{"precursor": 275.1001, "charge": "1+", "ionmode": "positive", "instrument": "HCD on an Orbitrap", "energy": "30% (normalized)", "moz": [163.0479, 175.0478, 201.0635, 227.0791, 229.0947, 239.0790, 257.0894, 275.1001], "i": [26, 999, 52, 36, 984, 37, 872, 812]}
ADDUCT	[M+H]+
FORMULA	C12H13F3N2O2
FRAGMENTS	257.0894 C12H12F3N2O+, 239.0790 C12H10F3N2+, 229.0947 C11H12F3N2+, 227.0791 C11H10F3N2+, 201.0635 C9H8F3N2+, 175.0478 C7H6F3N2+
NEUTRAL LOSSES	H2O (water) to 257.0894; H4O2 (two waters) to 239.0790; CH2O2 (formic acid (or H2O + CO)) to 229.0947
GROUPS	carboxylic acid; pyridine; piperidine; trifluoromethyl
SMILES	O=C(O)C1CCN(c2ccc(C(F)(F)F)cn2)CC1
